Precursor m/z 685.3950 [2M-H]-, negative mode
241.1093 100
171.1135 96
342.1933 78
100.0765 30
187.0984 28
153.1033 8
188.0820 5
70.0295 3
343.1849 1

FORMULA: C18H25N5O2
FRAGMENTS: 342.1933 C18H24N5O2-, 241.1093 C13H13N4O-, 171.1135 C8H15N2O2-
SMILES: n1[nH]c(C)nc1C(NC(=O)CCNC(=O)C(C)(C)C)c1ccccc1
NAME: 2,2-dimethyl-N-(2-{[(5-methyl-1H-1,2,4-triazol-3-yl)(phenyl)methyl]carbamoyl}ethyl)propanamide
INSTRUMENT: Bruker timsTOF Pro 2
COLLISION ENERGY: 60 eV
CCS: 266.8
